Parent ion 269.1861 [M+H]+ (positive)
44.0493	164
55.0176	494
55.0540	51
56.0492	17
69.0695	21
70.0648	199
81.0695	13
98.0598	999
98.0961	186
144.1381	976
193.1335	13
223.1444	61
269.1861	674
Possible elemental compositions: C14H24N2O3 (+0.5 ppm), C12H26F2N2S (+1.3 ppm), C9H25ClN6O (+3.7 ppm), C11H25FN2O4 (-3.8 ppm), C8H25N6O2P (+4.3 ppm); 6 CHNOPSFCl formulas within 5 ppm. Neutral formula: C14H24N2O3. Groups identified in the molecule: amide, lactam, piperidine. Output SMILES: CCOCC1CCCN(C(=O)C2CCCC(=O)N2)C1. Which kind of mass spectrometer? Orbitrap ID-X. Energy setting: NCE 20/30/60 merged.
